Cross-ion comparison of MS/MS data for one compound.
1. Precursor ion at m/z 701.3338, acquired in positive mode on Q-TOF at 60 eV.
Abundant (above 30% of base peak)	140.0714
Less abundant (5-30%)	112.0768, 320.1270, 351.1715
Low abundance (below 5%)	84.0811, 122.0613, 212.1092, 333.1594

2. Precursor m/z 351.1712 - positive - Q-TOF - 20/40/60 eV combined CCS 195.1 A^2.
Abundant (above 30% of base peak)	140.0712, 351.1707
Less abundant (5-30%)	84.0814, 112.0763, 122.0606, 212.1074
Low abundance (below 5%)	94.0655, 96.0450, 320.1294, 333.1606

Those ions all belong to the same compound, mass 350.1633 from 701.3338 as [2M+H]+, 350.1639 from 351.1712 as [M+H]+.
So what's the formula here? C21H22N2O3. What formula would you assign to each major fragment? from the [2M+H]+ precursor, 351.1715 C21H23N2O3+; 320.1270 C20H18NO3+; 140.0714 C7H10NO2+; 112.0768 C6H10NO+; 84.0811 C5H10N+. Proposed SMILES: CN1CCC(C(=O)Nc2cccc(-c3ccc4c(c3)CCO4)c2)CC1=O. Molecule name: N-[3-(2,3-dihydro-1-benzofuran-5-yl)phenyl]-1-methyl-2-oxopiperidine-4-carboxamide.
